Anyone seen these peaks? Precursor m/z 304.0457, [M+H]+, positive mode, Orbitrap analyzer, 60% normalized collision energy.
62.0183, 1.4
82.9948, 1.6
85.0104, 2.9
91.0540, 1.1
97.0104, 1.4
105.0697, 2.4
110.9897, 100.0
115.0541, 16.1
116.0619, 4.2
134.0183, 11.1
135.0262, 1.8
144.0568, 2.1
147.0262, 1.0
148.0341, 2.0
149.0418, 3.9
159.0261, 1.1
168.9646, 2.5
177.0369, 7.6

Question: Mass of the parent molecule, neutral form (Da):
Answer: 303.0388
Question: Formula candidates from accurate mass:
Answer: C15H13NO2S2 (-1.1 ppm), C10H5F4N5O2 (+1.6 ppm), C12H11F2NO4S (+2.4 ppm), C8H10F4N3O3P (-3.9 ppm), C9H19Cl2N3S2 (-4.4 ppm); 28 CHNOPSFCl formulas within 5 ppm
Question: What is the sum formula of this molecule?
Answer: C15H13NO2S2
Question: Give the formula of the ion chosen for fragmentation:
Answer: C15H14NO2S2+
Question: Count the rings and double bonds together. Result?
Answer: 10
Question: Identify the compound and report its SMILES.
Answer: O=C(NCCc1ccc(-c2ccoc2)s1)c1ccsc1
